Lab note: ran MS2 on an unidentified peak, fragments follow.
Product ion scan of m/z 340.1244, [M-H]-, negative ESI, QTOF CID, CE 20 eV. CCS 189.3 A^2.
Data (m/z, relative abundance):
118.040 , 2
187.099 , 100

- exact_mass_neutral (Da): 341.1310
- Peak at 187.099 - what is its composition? C10H11N4-
- Which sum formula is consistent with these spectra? C17H19N5OS
- SMILES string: Cc1ccsc1CNC(=O)N1CCN(c2cc(C#N)ccn2)CC1
